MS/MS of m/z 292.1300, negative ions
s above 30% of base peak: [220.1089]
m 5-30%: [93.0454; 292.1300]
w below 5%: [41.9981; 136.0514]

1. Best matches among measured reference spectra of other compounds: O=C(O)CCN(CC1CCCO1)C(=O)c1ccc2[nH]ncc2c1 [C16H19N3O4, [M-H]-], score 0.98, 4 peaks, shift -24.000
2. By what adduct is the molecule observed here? [M-H]-
3. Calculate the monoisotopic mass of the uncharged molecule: 293.1376
4. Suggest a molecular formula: C14H19N3O4
5. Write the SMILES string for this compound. Cc1cc(C(=O)N(CCC(=O)O)CC2CCCO2)ncn1
6. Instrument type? Orbitrap ID-X
7. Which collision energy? NCE 20/30/60 merged
